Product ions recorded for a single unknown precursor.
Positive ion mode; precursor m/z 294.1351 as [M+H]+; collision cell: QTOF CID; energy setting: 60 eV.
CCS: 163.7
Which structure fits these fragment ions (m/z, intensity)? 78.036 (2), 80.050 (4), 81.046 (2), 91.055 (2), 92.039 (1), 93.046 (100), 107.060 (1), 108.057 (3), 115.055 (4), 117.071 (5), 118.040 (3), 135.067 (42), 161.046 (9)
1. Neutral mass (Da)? 293.1277
2. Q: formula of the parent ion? C16H16N5O+
3. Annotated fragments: 161.046 C7H5N4O+; 135.067 C6H7N4+; 117.071 C9H9+
4. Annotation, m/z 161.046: C7H5N4O+
5. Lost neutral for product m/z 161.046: C9H11N
6. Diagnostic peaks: 91.055 = benzyl/tropylium
7. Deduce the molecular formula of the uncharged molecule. C16H15N5O
8. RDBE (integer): 12
9. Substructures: urea, benzene ring, pyridine
10. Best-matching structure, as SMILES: c1ccn2c(NC(=O)NC3Cc4ccccc4C3)nnc2c1
